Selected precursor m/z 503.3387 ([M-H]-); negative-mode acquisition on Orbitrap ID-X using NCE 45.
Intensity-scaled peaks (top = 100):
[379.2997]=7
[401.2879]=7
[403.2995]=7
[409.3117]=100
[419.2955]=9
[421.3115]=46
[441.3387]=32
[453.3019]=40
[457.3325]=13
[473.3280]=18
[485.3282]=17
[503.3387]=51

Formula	C30H48O6
Smiles	C12C3=CCC4C5(C)CC(O)C(O)C(C)(CO)C5CCC4(C)C3(C)CCC1(C(=O)O)CCC(C)(C)C2O
Name	arjungenin
Reported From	Vochysia divergens, Terminalia engleri, Terminalia chebula, Terminalia arjuna and others
